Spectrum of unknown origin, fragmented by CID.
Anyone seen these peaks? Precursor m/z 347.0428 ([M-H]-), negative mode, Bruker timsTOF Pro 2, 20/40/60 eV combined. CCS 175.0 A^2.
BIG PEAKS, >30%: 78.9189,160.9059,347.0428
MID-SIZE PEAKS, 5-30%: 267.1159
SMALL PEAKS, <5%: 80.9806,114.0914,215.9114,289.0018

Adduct [M-H]- -> M = 347.0428 + 1.0073 = 348.0501 Da
Allowing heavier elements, C13H21BrN2O2S fits at -1.8 ppm (RDBE 4).
Sub-formulas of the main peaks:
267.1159 C13H19N2O2S-, loss of hydrogen bromide (BrH)
160.9059 C4H2BrS-, loss of C9H18N2O2
114.0914 C6H12NO-, loss of C7H8BrNOS
80.9806 C4HS-, loss of C9H19BrN2O2
78.9189 Br-, loss of C13H20N2O2S; bromide
Correct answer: CC(C)N(CC(C)(C)O)C(=O)NCc1ccc(Br)s1 with formula C13H21BrN2O2S
